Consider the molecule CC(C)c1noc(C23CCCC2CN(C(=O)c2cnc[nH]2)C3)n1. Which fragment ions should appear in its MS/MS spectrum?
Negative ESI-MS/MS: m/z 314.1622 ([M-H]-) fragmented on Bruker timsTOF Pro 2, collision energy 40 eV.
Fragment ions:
Intense (30-100%): [83.0624	176.0827	202.0986	314.1626]
Moderate (5-30%): [67.0312	110.0358	136.0513	149.0579	178.0984	220.1443	229.1089]
Faint (0-5%): [80.0497	94.0175	122.0382	135.0564	136.0558	148.0520	162.0715]
CCS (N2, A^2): 185.1
